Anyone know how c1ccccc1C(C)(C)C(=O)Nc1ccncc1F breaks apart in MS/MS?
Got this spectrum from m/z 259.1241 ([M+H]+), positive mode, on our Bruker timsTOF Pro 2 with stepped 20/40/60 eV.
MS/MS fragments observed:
<pre>
113.0516 100.0 "C5H6FN2+"
91.0552 97.3
119.0864 92.5
259.1247 85.3 "C15H16FN2O+"
114.0358 8.6
96.0252 5.0 "C5H3FN+"
</pre>
